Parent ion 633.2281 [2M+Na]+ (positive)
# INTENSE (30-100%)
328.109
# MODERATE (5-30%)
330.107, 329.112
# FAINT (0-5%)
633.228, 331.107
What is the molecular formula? C17H20ClNO2. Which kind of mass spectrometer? Bruker timsTOF Pro 2. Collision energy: 20 eV. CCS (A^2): 241.2.
